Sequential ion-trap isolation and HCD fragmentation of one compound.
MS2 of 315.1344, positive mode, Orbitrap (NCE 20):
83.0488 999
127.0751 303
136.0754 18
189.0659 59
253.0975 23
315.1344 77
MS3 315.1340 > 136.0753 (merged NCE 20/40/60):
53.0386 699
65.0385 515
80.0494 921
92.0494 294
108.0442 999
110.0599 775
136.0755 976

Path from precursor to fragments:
C17H19N2O4+ -(C9H9NO3)-> C8H10NO+
Question: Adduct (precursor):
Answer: [M+H]+
Question: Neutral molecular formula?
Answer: C17H18N2O4
Question: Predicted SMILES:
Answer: n1oc(-c2ccccc2)cc1C(=O)N1CCC2(CC1)OCCO2
